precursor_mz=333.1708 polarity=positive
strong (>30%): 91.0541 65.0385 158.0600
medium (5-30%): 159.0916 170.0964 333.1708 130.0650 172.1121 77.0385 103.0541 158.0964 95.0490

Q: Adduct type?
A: [M+H]+
Q: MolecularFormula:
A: C20H20N4O
Q: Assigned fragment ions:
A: 91.0541 C7H7+, 77.0385 C6H5+
Q: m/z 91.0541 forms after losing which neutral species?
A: C13H14N4O
Q: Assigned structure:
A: Cc1ccc(-n2nnc(C(=O)NCc3ccccc3)c2C2CC2)cc1
Q: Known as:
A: N-benzyl-5-cyclopropyl-1-(4-methylphenyl)-1H-1,2,3-triazole-4-carboxamide
Q: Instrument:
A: Orbitrap ID-X, MSn scans merged into one pseudo-MS2
Q: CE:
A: NCE 20/30/40/60 merged
